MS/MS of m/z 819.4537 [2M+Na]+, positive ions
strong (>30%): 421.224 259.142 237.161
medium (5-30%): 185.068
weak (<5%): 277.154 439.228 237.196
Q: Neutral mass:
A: 398.2318
Q: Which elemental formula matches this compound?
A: C22H30N4O3
Q: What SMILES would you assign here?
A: n1oc(CCC(=O)N2CCC3(CCNCC3)CC2)nc1-c1ccc(OCC)cc1
Q: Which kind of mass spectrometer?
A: Bruker timsTOF Pro 2
Q: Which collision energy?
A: 60 eV
Q: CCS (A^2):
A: 289.5
